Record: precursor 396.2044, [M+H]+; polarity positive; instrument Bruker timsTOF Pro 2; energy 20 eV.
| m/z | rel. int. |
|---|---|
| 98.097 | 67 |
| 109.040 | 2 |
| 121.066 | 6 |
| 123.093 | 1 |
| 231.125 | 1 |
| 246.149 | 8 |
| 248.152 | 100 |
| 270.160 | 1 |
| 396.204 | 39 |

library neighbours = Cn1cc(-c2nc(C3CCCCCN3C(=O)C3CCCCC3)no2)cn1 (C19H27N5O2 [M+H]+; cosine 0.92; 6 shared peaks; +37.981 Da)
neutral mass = 395.1957
candidate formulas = C21H25N5O3 (+3.5 ppm), C17H31ClFN3O4 (-4.0 ppm), C21H33NO2S2 (+4.7 ppm), C13H29N7O5S (+5.2 ppm), C16H34N3O4PS (-9.2 ppm); 62 CHNOPSFCl formulas within 10 ppm
formula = C21H25N5O3
precursor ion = C21H26N5O3+
smiles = COc1ccccc1CC(=O)N1CCCCCC1c1noc(-c2cnn(C)c2)n1
